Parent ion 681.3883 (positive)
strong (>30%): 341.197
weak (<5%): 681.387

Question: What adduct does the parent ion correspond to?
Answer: [2M+H]+
Question: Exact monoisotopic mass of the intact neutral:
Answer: 340.1899
Question: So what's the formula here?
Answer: C19H24N4O2
Question: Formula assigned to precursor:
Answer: C38H49N8O4+
Question: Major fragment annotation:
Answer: 341.197 C19H25N4O2+
Question: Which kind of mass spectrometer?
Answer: Bruker timsTOF Pro 2
Question: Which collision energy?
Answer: 20 eV
Question: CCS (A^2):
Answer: 256.5
